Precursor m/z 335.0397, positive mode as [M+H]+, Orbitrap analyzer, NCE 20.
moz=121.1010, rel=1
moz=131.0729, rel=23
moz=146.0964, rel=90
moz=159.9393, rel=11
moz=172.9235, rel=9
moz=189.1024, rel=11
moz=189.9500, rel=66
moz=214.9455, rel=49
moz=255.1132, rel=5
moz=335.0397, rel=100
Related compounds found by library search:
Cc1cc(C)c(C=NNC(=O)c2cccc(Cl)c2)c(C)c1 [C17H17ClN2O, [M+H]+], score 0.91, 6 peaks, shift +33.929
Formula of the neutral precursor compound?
C15H15BrN2O2
Major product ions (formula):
255.1132 C15H15N2O2+, 214.9455 C6H4BrN2O2+, 189.9500 C5H5BrNO2+, 189.1024 C11H13N2O+, 172.9235 C5H2BrO2+, 159.9393 C4H3BrNO+, 146.0964 C10H12N+, 131.0729 C9H9N+
Structure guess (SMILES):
c1(C)cc(C)cc(C)c1C=NNC(=O)c1ccc(Br)o1
